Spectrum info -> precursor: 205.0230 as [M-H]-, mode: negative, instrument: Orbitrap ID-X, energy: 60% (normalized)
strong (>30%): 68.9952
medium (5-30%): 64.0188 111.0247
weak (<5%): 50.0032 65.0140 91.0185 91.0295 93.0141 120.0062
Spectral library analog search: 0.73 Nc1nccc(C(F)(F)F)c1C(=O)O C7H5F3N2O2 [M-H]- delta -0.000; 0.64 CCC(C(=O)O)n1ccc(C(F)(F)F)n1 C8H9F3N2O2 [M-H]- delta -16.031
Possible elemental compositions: C7H5F3N2O2 (-0.2 ppm), C12H8ClF (+2.0 ppm), C8H9F2O2P (-2.7 ppm), C5H10N4OS2 (+3.3 ppm), C9H9ClF2O (-3.5 ppm)
Formula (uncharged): C7H5F3N2O2
Any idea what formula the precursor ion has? C7H4F3N2O2-
Can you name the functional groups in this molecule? carboxylic acid, pyrimidine, trifluoromethyl
Which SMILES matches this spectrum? Cc1cc(C(=O)O)nc(C(F)(F)F)n1
